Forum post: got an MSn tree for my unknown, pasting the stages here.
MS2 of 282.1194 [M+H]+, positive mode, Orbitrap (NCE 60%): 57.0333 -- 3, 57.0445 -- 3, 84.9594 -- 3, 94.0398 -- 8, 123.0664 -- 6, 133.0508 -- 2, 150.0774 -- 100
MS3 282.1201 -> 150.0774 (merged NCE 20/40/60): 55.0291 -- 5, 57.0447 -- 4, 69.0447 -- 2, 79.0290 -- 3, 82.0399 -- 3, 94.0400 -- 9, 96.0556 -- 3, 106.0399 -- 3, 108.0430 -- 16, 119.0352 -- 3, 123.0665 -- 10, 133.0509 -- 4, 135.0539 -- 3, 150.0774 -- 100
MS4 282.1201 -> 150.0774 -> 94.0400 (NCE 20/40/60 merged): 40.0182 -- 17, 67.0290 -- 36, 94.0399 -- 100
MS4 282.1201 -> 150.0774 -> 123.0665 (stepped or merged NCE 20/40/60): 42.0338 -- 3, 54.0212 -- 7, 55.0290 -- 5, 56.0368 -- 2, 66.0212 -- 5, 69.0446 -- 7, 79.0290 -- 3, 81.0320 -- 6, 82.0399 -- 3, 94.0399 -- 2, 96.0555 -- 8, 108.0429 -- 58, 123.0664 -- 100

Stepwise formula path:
C11H16N5O4+ -(C5H8O4)-> C6H8N5+ -(C2H4N2)-> C4H4N3+
C11H16N5O4+ -(C5H8O4)-> C6H8N5+ -(CHN)-> C5H7N4+
Q: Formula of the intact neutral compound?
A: C11H15N5O4
Q: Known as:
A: N6-Methyladenosine
Q: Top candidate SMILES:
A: CNc1ncnc2c1ncn2C1OC(CO)C(O)C1O
